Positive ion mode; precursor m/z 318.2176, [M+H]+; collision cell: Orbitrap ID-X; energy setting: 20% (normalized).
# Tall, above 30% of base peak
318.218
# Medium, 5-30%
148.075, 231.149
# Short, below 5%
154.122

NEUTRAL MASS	317.2103
FORMULA	C18H27N3O2
PRECURSOR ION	C18H28N3O2+
FRAGMENTS	231.149 C14H19N2O+; 154.122 C9H16NO+; 148.075 C9H10NO+
SMILES	CN(C)c1cccc(C(=O)NCC2(N3CCOCC3)CCC2)c1
